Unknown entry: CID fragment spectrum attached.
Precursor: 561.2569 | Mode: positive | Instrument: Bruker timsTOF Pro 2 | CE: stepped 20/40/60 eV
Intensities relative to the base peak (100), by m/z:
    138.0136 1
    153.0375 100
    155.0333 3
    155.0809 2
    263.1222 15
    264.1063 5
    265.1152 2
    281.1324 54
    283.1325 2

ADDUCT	[2M+H]+
NEUTRAL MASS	280.1245
PRECURSOR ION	C28H41N4O4S2+
FORMULA	C14H20N2O2S
SMILES	CCc1sc(C(=O)NC2CCNC(=O)CC2)cc1C
NAME	5-ethyl-4-methyl-N-(7-oxoazepan-4-yl)thiophene-2-carboxamide
